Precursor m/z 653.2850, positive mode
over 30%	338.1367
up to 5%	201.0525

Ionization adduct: [2M+Na]+
So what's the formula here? C18H21NO4
Detected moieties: amide; methoxy; benzene ring
Please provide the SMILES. COc1ccccc1CNC(=O)COc1ccc(C)cc1OC
Best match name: 2-(2-methoxy-4-methylphenoxy)-N-[(2-methoxyphenyl)methyl]acetamide
Instrument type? Bruker timsTOF Pro 2
Energy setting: 40 eV
CCS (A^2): 259.7
